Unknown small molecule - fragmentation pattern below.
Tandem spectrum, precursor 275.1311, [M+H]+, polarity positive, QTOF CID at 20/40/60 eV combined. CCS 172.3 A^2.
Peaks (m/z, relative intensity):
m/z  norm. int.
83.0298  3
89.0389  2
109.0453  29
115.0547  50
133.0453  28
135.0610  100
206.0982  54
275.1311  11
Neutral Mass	274.1230
Precursor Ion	C14H16FN4O+
Fragments	206.0982 C12H13FNO+; 135.0610 C9H8F+; 133.0453 C9H6F+; 115.0547 C9H7+; 109.0453 C7H6F+
Diagnostic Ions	109.0453 = fluorobenzyl
Formula	C14H15FN4O
Rdbe	9
Groups	amide; benzene ring; aryl fluoride
Smiles	O=C(CCn1ccnn1)NC1CC1c1ccc(F)cc1
